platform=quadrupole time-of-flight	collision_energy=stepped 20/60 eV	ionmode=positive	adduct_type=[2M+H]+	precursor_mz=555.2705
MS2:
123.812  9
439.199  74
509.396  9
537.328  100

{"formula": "C15H19NO4"}
